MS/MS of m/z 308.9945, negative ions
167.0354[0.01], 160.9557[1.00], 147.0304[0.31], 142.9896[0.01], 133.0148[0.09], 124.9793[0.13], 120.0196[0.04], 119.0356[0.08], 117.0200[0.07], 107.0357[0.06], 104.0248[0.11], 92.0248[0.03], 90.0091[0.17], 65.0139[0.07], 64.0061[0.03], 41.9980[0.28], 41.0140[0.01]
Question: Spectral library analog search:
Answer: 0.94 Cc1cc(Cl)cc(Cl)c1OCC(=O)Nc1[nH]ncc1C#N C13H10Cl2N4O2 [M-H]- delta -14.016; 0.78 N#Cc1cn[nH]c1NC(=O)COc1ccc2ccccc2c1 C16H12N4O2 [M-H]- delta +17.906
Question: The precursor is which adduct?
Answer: [M-H]-
Question: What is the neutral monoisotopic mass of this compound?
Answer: 310.0024
Question: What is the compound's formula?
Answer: C12H8Cl2N4O2
Question: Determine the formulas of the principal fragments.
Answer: 160.9557 C6H3Cl2O-, 147.0304 C6H3N4O-, 124.9793 C6H2ClO-, 90.0091 C4N3-, 41.9980 CNO-
Question: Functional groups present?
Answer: amide; nitrile; benzene ring; pyrazole; aryl chloride
Question: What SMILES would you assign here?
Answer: N#Cc1cn[nH]c1NC(=O)COc1ccc(Cl)cc1Cl
Question: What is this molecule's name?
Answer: N-(4-cyano-1H-pyrazol-5-yl)-2-(2,4-dichlorophenoxy)acetamide
Question: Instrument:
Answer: Orbitrap ID-X
Question: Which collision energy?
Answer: NCE 60
